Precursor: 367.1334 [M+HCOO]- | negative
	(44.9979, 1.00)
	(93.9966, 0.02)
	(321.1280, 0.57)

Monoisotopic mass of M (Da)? 322.1351. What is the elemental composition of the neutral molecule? C16H22N2O3S. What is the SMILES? CS(=O)(=O)N1CCC(C(=O)NC2(c3ccccc3)CC2)CC1. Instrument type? Orbitrap ID-X. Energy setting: 20% (normalized).
